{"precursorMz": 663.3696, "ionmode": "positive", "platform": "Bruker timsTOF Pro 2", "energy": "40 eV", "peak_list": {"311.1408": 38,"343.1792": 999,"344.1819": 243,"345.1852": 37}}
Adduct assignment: [2M+Na]+. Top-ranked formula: C18H25FN2O2. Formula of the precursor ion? C36H50F2N4NaO4+. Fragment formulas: 343.1792 C18H25FN2NaO2+.
